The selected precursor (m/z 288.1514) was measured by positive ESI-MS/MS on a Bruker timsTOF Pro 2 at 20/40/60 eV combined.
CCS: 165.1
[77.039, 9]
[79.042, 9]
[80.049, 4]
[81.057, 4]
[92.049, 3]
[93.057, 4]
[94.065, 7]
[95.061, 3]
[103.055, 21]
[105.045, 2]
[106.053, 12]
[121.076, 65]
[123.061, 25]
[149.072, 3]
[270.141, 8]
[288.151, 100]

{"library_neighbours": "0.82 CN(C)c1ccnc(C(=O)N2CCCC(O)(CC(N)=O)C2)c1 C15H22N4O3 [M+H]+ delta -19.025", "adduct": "[M+H]+", "candidate_formulas": "C8H20ClF2N7 (+1.6 ppm), C16H18FN3O (+2.6 ppm), C13H22FN3OS (-9.2 ppm); 16 CHNOPSFCl formulas within 10 ppm", "formula": "C16H18FN3O", "groups": "amide, benzene ring, pyridine, aryl fluoride", "smiles": "n1ccc(N(C)C)cc1C(=O)NCCc1ccc(F)cc1"}
